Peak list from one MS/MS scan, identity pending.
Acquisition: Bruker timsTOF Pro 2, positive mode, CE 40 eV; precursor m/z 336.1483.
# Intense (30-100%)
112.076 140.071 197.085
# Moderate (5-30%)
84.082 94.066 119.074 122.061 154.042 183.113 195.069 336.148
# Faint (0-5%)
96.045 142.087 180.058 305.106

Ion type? [M+H]+. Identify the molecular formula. C17H22ClN3O2. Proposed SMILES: C1CN(C(=O)C2CCN(C)C(=O)C2)CCN1c1ccc(Cl)cc1.
